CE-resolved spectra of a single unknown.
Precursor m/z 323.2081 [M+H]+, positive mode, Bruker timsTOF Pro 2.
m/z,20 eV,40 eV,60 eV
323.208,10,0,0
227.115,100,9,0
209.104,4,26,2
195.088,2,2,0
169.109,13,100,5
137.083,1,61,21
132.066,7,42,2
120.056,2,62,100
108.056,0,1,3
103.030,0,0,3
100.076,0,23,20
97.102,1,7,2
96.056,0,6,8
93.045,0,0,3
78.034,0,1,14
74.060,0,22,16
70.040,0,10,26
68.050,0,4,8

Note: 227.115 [C9H15N4O3+] is the top peak at low CE, replaced by 120.056 [C6H6N3+] once the energy is high.
1. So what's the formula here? C16H26N4O3
2. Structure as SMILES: COC1CC(c2ncn[nH]2)N(C(=O)COC2CCC(C)CC2)C1
